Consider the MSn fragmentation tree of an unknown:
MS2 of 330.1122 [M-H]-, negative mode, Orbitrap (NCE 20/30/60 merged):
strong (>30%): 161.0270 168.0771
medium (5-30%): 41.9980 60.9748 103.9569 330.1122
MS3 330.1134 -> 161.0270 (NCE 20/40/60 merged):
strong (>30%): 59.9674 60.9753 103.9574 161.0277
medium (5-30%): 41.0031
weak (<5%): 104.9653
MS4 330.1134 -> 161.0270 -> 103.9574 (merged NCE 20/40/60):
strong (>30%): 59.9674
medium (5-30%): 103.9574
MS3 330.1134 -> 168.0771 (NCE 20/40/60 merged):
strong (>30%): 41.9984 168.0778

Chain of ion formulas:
C13H20N3O5S- -(C7H11N3O2)-> C6H9O3S- -(C4H9)-> C2O3S-
C13H20N3O5S- -(C6H10O3S)-> C7H10N3O2-
Predicted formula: C13H21N3O5S
SMILES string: CC(C)(C)S(=O)(=O)CC(=O)N1CCCC(c2n[nH]c(=O)o2)C1
